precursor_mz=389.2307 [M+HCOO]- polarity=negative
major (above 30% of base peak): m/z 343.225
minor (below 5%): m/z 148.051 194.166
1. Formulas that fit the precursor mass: C18H28N6O (+0.1 ppm), C20H31F3O (-0.6 ppm), C18H36N2S2 (+1.5 ppm), C13H28F4N6 (+3.9 ppm), C16H33N4O2P (-4.7 ppm); 10 CHNOPSFCl formulas within 5 ppm
2. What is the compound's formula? C18H28N6O
3. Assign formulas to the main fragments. 343.225 C18H27N6O-
4. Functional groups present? urea, pyrazole, pyrimidine
5. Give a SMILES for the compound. Cc1nccc(CNC(=O)Nc2cc(C(C)(C)C)nn2C(C)(C)C)n1
6. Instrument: Orbitrap ID-X
7. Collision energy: 15% (normalized)
